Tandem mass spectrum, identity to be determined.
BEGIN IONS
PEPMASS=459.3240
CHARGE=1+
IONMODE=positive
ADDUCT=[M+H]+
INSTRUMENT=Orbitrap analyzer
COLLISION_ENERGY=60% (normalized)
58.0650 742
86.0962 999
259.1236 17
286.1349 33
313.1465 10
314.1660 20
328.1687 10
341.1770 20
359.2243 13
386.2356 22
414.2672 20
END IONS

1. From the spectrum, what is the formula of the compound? C28H38N6
2. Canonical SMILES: N(C)(C)CCCNc1cc(C)nc2c1ccc1c2ccc2c(NCCCN(C)C)cc(C)nc21
